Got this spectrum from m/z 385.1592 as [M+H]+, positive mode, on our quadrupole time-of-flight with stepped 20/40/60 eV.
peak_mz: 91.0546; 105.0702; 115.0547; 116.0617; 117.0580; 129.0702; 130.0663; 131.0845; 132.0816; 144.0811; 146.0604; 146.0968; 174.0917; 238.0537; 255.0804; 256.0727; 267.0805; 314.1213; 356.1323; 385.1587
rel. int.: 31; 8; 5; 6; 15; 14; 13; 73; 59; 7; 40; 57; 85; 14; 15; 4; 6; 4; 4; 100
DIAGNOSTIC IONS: 91.0546 = benzyl/tropylium
FORMULA: C21H24N2O3S
SMILES: CC(=O)N1CCCc2ccc(S(=O)(=O)N3Cc4ccccc4CC3C)cc21
NAME: 1-{7-[(3-methyl-1,2,3,4-tetrahydroisoquinolin-2-yl)sulfonyl]-1,2,3,4-tetrahydroquinolin-1-yl}ethan-1-one
